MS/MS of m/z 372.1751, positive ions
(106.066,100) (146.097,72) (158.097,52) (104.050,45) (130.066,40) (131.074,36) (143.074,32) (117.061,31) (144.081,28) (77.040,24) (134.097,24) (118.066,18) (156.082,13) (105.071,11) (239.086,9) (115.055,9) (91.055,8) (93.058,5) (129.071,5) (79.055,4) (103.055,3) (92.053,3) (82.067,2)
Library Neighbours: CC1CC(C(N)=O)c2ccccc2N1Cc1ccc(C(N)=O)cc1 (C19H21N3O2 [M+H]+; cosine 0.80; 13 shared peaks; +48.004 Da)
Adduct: [M+H]+
Formula: C20H25N3O2S
Fragments: 158.097 C11H12N+; 146.097 C10H12N+; 130.066 C9H8N+; 106.066 C7H8N+; 104.050 C7H6N+
Diagnostic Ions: 77.040 = phenyl
Groups: aniline nitrogen, sulfonamide, benzene ring, pyrrolidine
Smiles: C1CN(c2ccccc2)CC1CNS(=O)(=O)N1CCc2ccccc2C1
Name: N-[(1-phenylpyrrolidin-3-yl)methyl]-1,2,3,4-tetrahydroisoquinoline-2-sulfonamide
Instrument: Bruker timsTOF Pro 2
Collision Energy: 60 eV
Ccs: 188.8
